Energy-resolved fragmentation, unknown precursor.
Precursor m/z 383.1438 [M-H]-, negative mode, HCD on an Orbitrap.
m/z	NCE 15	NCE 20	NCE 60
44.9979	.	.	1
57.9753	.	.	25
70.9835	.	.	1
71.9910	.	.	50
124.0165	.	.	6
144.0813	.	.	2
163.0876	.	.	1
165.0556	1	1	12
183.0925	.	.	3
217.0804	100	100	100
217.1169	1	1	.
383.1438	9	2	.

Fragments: 217.0804 C12H13N2S-; 165.0556 C9H9O3-
Formula: C21H24N2O3S
Smiles: N(C(=O)C1C2CCC(C2)C1C(=O)O)c1nc(-c2ccc(C(C)C)cc2)cs1
